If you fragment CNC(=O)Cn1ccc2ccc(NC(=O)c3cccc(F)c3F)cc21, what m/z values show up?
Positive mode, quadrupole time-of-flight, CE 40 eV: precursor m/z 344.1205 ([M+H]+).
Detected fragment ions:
moz:113.0204 | ab:0.05 | ann:C6H3F2+
moz:118.0656 | ab:0.04 | ann:C8H8N+
moz:141.0156 | ab:0.92 | ann:C7H3F2O+
moz:144.0690 | ab:0.05
moz:146.0608 | ab:0.39
moz:265.0767 | ab:0.03 | ann:C16H10FN2O+
moz:267.0726 | ab:0.02 | ann:C16H9F2N2+
moz:285.0837 | ab:1.00 | ann:C16H11F2N2O+
CCS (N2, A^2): 175.8
